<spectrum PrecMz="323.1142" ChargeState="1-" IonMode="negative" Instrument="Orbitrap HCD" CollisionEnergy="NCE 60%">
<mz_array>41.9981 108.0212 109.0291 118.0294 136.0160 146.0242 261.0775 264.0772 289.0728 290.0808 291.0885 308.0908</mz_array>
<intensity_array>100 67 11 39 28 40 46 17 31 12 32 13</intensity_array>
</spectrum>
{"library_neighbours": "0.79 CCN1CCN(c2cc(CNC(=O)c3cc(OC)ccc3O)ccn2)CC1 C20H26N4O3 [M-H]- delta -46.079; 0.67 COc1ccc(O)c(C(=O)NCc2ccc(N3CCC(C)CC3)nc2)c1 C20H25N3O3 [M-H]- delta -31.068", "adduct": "[M-H]-", "formula": "C17H16N4O3", "fragments": "261.0775 C15H9N4O-, 146.0242 C8H4NO2-, 41.9981 CNO-", "diagnostic_ions": "41.9981 = cyanate", "smiles": "COc1ccc(O)c(C(=O)NCc2ccc(-n3ccnc3)nc2)c1"}
